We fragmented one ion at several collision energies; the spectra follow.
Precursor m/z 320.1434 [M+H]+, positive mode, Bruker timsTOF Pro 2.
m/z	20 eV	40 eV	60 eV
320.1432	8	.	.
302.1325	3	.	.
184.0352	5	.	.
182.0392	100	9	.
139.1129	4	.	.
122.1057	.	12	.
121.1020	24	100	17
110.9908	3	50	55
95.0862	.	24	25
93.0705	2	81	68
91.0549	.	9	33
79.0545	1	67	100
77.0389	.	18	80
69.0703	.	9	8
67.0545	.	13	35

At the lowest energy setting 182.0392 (C7H8N3OS+) is the base peak; at the highest, 79.0545 (C6H7+) is.
fragments: 182.0392 C7H8N3OS+; 121.1020 C9H13+; 95.0862 C7H11+; 93.0705 C7H9+; 91.0549 C7H7+; 79.0545 C6H7+; 77.0389 C6H5+; 67.0545 C5H7+
formula: C16H21N3O2S
name: 3-cyclohexyl-N-{[5-(thiophen-2-yl)-1,2,4-oxadiazol-3-yl]methyl}propanamide
smiles: O=C(CCC1CCCCC1)NCc1noc(-c2cccs2)n1
